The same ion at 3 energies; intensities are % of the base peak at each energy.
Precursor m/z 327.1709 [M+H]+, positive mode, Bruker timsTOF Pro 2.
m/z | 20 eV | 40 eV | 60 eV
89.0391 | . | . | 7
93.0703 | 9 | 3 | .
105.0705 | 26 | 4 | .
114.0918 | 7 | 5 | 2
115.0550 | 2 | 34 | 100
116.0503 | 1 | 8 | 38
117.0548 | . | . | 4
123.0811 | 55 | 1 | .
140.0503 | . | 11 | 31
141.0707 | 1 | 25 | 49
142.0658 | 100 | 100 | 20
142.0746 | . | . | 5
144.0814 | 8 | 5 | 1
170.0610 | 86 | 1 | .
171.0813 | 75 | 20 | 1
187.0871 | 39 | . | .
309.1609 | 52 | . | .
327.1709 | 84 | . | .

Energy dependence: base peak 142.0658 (C10H8N+) at low CE -> 115.0550 (C9H7+) at high CE.
Give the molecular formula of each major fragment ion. 309.1609 C19H21N2O2+, 187.0871 C11H11N2O+, 171.0813 C12H11O+, 170.0610 C11H8NO+, 142.0658 C10H8N+, 140.0503 C10H6N+, 123.0811 C8H11O+, 116.0503 C8H6N+. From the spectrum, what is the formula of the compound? C19H22N2O3. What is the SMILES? C1CC2(CCO1)C(O)CC2NC(=O)C1(c2cccc(C#N)c2)CC1.
